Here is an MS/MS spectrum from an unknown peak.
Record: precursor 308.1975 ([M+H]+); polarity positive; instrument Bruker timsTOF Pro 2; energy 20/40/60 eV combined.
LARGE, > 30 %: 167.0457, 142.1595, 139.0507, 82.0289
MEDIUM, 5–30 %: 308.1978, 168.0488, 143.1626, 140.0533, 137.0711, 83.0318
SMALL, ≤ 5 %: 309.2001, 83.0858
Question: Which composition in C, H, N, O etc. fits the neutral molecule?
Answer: C16H25N3O3
Question: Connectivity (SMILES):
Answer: CCCC1C(C)CCCN1C(=O)Cn1ccc(=O)n(C)c1=O
